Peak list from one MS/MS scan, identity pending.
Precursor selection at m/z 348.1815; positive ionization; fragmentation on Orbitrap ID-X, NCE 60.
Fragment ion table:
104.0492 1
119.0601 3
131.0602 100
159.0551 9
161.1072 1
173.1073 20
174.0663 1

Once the [M+H]+ adduct is accounted for, M = 348.1815 - 1.0073 = 347.1742 Da.
Considering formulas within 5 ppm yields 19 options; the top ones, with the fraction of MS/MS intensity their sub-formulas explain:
C20H21N5O -1.1 ppm, 100%
C10H27FN5O5P +2.4 ppm, 15%
C15H21F4N5 +2.6 ppm, 92%
C17H22FN5O2 -4.4 ppm, 100%
Equal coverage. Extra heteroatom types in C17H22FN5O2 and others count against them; C20H21N5O stands (-1.1 ppm, RDBE 13).
Formulas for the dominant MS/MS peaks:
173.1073 C11H13N2+, loss of C9H9N3O
159.0551 C9H7N2O+, loss of C11H15N3
131.0602 C8H7N2+, loss of C12H15N3O
Interpreted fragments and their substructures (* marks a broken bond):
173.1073 *Cc1ccc2c(c1)ncn2C(C)C
159.0551 *C(=O)c1nn(C)c2ccccc12
131.0602 *c1nn(C)c2ccccc12
Our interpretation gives 1-METHYL-N-{[1-(PROPAN-2-YL)-1H-1,3-BENZODIAZOL-5-YL]METHYL}-1H-INDAZOLE-3-CARBOXAMIDE (C20H21N5O): n1(C(C)C)cnc2cc(CNC(=O)c3nn(C)c4ccccc34)ccc21
